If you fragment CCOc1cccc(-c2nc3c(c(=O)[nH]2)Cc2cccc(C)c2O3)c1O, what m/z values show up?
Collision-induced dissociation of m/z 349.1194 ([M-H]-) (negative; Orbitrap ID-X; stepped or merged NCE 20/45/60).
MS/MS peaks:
High	134.0236	320.0786 [C18H12N2O4-]	349.1179 [C20H17N2O4-]
Mid	105.0210	133.0157	292.0838 [C17H12N2O3-]
Low	106.0289	178.0432
